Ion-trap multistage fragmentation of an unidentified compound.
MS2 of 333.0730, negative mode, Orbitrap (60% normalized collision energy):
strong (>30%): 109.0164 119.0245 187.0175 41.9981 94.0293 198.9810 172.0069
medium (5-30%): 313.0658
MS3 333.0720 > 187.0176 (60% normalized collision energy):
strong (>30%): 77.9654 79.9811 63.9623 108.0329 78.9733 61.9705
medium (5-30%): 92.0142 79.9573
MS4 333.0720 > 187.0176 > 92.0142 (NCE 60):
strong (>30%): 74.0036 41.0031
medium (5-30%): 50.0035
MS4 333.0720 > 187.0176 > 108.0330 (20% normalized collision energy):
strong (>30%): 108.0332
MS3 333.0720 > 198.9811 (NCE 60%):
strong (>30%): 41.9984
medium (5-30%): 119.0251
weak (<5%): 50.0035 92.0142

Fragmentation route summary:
C13H15F2N2O4S- -(C7H8F2O)-> C6H7N2O3S- -(CH5NO2S)-> C5H2NO-
C13H15F2N2O4S- -(C7H12F2)-> C6H3N2O4S-
Note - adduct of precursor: [M-H]-. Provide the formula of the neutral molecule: C13H16F2N2O4S. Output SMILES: COc1ccc(S(=O)(=O)NC(=O)C2CCC(F)(F)CC2)cn1.
